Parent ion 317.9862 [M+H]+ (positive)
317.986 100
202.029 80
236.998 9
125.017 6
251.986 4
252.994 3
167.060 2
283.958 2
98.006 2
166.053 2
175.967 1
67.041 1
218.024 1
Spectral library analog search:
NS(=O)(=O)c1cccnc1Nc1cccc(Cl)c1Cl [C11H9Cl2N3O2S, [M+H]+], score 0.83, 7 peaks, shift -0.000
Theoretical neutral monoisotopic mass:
316.9793
Neutral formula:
C11H9Cl2N3O2S
Proposed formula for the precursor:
C11H10Cl2N3O2S+
Assigned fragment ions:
236.998 C11H7Cl2N2+; 202.029 C11H7ClN2+
Structure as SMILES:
NS(=O)(=O)c1cnccc1Nc1ccc(Cl)c(Cl)c1
Instrument:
Orbitrap ID-X
Energy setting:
NCE 15/20/45/60 merged
